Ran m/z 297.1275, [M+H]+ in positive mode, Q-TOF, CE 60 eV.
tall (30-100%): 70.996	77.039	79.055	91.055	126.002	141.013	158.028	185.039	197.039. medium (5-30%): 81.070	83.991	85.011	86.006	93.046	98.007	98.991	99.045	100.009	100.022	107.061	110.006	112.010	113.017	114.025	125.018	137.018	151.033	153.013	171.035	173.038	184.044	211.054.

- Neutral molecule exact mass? 296.1195
- What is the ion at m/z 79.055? C6H7+
- What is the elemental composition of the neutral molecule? C14H20N2O3S
- Putative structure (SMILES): COC(=O)c1sc(NCC2CCC(C3CC3)O2)nc1C
